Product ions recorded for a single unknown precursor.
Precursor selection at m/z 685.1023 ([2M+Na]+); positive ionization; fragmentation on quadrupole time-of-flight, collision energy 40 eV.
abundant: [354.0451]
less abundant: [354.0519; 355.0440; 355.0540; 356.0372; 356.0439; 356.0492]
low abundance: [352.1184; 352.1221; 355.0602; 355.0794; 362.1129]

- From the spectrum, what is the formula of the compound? C14H13N5OS2
- Assigned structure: O=C(NCCNc1ncccn1)c1cnc(-c2cccs2)s1
